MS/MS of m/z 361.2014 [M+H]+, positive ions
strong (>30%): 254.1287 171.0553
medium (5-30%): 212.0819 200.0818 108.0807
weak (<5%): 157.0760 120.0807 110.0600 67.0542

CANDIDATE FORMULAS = C12H30FN4O5P (+0.9 ppm), C22H24N4O (-2.5 ppm), C14H31ClF2N4S (+4.2 ppm), C9H23F3N10O2 (-4.5 ppm); 25 CHNOPSFCl formulas within 5 ppm
FORMULA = C22H24N4O
GROUPS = amide; aniline nitrogen; benzene ring; piperidine; pyrazole
SMILES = CN(c1ccccc1)C1CCN(C(=O)c2ccnn2-c2ccccc2)CC1
INSTRUMENT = Orbitrap ID-X
COLLISION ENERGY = NCE 30
